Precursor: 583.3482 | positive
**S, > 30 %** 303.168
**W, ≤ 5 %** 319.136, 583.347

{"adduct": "[2M+Na]+", "formula": "C15H24N2O3", "precursor_ion": "C30H48N4NaO6+", "fragments": "303.168 C15H24N2NaO3+", "instrument": "Bruker timsTOF Pro 2", "collision_energy": "20/40/60 eV combined", "ccs": "291.8"}
